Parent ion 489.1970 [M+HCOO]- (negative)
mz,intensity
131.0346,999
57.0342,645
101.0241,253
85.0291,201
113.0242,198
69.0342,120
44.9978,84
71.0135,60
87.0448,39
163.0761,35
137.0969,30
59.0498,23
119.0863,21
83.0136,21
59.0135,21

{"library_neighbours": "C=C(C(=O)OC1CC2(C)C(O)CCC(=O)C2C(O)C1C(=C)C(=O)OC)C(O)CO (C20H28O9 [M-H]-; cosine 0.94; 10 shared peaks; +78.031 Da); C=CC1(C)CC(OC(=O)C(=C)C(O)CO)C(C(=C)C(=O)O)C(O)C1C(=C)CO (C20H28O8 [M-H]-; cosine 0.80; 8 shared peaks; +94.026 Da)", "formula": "C21H32O10", "fragments": "131.0346 C5H7O4-, 113.0242 C5H5O3-, 101.0241 C4H5O3-, 85.0291 C4H5O2-, 71.0135 C3H3O2-, 69.0342 C4H5O-, 57.0342 C3H5O-, 44.9978 CHO2-", "class": "Sesquiterpenoids", "name": "challenge-189", "smiles": "O(C)C(=O)C(=C)C1C(OC(=O)C(=C)C(O)CO)CC2(C)C(O)CCC(O)(CO)C2C1O", "instrument": "Orbitrap ID-X", "collision_energy": "NCE 60%"}
